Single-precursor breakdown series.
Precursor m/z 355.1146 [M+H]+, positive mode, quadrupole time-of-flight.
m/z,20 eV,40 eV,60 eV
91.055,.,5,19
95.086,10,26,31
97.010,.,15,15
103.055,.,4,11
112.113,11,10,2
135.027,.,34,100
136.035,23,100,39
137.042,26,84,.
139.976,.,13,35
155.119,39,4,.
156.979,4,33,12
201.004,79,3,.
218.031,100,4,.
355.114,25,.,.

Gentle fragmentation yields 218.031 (C8H12NO2S2+) as the main ion, while stronger fragmentation makes 135.027 (C8H7S+) the main ion.
Deduce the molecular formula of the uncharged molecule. C16H22N2O3S2
Tentative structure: CC1CC(NC(=O)NCC2=CCCCC2)c2ccsc2S1(=O)=O
